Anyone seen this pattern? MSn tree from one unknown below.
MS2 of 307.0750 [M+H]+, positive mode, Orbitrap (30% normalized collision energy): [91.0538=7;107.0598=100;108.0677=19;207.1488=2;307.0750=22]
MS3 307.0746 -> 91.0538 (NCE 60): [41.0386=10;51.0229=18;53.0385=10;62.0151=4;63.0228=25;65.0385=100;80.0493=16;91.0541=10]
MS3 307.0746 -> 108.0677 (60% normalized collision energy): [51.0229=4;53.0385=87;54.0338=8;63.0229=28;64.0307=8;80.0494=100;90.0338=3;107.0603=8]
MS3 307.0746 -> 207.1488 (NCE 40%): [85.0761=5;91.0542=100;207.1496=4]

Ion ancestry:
C14H15N2O4S+ -(C7H8N2O4S)-> C7H7+
C14H15N2O4S+ -(C8H7O4S)-> C6H8N2+
{"formula": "C14H14N2O4S", "smiles": "Nc1ccc(NS(=O)(=O)c2ccc3c(c2)OCCO3)cc1"}
